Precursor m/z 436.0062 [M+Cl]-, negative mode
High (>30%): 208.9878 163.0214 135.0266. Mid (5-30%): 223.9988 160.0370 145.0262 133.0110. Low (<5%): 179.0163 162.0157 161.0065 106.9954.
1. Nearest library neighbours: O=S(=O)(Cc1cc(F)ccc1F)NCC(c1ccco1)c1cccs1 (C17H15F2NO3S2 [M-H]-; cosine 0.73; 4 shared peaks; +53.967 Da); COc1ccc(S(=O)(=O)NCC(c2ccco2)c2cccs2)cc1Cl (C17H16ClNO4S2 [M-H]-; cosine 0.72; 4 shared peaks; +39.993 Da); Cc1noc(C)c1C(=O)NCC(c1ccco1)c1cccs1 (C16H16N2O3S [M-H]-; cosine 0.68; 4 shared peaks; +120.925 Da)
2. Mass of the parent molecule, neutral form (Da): 401.0367
3. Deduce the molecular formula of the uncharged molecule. C17H14F3NO3S2
4. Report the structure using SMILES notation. FC(F)(F)c1cccc(S(=O)(=O)NCC(c2ccsc2)c2ccco2)c1
5. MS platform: Orbitrap ID-X
6. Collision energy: 60% (normalized)
